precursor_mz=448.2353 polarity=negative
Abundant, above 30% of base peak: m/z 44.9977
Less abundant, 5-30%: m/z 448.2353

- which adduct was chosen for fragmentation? [M+HCOO]-
- What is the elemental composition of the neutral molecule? C24H29N5O
- Can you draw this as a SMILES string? O=C(NCc1cccc(Cn2cnc3ccccc32)c1)NC1CCN2CCCC2C1
- MS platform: Orbitrap ID-X
- CE: NCE 15%
